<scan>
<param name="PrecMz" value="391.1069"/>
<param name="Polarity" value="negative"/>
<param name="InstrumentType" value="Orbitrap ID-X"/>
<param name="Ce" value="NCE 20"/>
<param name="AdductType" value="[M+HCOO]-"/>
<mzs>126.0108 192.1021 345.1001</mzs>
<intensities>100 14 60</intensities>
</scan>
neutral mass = 346.1084
candidate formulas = C18H19ClN2O3 (+0.8 ppm), C17H19N2O4P (+1.3 ppm), C15H23Cl2F3O (+2.6 ppm), C14H23ClF3O2P (+3.1 ppm), C10H17F3N4O6 (-3.8 ppm); 42 CHNOPSFCl formulas within 5 ppm
formula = C18H19ClN2O3
neutral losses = CH2O2 (formic acid from the adduct) to 345.1001
smiles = O=C(Nc1ccc(Cl)cc1)Nc1cccc(OCC2CCCO2)c1
